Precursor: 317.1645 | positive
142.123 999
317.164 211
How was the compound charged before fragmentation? [M+H]+
exact_mass_neutral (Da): 316.1569
Composition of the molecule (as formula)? C13H24N4O3S
DBE: 4
Functional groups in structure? tertiary amine; sulfonamide; morpholine; pyrazole
Deduced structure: CN(C(C)(C)CN1CCOCC1)S(=O)(=O)c1ccnn1C
Which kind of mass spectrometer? Bruker timsTOF Pro 2
Collision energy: 20 eV
CCS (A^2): 167.2
